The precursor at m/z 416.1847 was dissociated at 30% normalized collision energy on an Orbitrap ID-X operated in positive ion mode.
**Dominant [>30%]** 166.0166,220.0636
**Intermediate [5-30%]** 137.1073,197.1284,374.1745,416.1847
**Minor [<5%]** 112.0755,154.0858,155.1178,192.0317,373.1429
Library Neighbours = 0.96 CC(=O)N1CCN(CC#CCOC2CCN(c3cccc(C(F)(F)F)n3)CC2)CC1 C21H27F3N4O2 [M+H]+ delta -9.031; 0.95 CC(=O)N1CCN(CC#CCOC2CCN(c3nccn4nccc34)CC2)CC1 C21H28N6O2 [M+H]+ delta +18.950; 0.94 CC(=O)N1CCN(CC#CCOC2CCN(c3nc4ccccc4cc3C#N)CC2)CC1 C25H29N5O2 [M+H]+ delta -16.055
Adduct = [M+H]+
Formula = C21H26ClN5O2
Smiles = CC(=O)N1CCN(CC#CCOC2CCN(c3ncc(C#N)cc3Cl)CC2)CC1
